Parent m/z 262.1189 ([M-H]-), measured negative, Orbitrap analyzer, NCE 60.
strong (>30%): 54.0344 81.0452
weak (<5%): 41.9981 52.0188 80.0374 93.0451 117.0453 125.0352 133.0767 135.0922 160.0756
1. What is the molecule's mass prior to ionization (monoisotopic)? 263.1270
2. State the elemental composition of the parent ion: C13H16N3O3-
3. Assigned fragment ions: 135.0922 C8H11N2-; 133.0767 C8H9N2-; 81.0452 C4H5N2-; 54.0344 C3H4N-; 52.0188 C3H2N-
4. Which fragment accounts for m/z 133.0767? C8H9N2-
5. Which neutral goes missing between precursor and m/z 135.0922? C5H5NO3
6. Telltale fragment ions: 41.9981 = cyanate
7. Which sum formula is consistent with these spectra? C13H17N3O3
8. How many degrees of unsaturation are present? 7
9. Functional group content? carboxylic acid; lactam; pyrazole
10. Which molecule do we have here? 1-cyclopropyl-2-(1-methyl-1H-pyrazol-5-yl)-6-oxopiperidine-3-carboxylic acid
11. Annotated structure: Cn1nccc1C1C(C(=O)O)CCC(=O)N1C1CC1
